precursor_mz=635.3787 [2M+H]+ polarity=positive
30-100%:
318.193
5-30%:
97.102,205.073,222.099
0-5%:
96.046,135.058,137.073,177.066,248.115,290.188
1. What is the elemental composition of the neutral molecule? C16H23N5O2
2. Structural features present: amide, pyrrolidine
3. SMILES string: Cc1cc(Cn2nnc(C(=O)N3C(C)CCC3(C)C)c2C)on1
4. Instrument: Bruker timsTOF Pro 2
5. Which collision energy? 20/40/60 eV combined
6. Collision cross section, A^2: 237.9
